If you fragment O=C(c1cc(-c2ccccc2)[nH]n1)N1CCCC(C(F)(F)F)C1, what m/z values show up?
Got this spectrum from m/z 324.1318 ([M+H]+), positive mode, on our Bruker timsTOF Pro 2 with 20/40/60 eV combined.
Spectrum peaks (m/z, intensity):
171.056 1000
324.132 410
116.050 222
115.055 99
89.039 31
154.084 28
CCS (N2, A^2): 171.1
